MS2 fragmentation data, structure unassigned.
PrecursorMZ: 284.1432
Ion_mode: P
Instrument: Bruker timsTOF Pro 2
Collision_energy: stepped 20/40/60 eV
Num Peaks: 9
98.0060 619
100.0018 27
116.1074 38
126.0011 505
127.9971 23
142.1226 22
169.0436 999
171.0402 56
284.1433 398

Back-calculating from [M+H]+, 284.1432 - 1.0073 yields a neutral mass of 283.1359 Da.
Candidates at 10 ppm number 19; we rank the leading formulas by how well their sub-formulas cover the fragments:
C13H21N3O2S +1.7 ppm, 95%
C8H22ClN7S +4.7 ppm, 66%
C12H23ClFNO3 +3.1 ppm, 46%
Result: C13H21N3O2S explains the most MS/MS signal at +1.7 ppm, RDBE 5.
Fragment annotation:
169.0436 C7H9N2OS+, loss of C6H13NO
126.0011 C5H4NOS+, loss of C8H18N2O
116.1074 C6H14NO+, loss of C7H8N2OS
98.0060 C4H4NS+, loss of C9H18N2O2
Substructures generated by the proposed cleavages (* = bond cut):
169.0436 *CCNC(=O)c1cnc(C)s1
126.0011 *C(=O)c1cnc(C)s1
116.1074 *N1CC(C)OC(C)C1
98.0060 *c1cnc(C)s1
Identified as Cc1ncc(C(=O)NCCN2CC(C)OC(C)C2)s1 (molecular formula C13H21N3O2S).
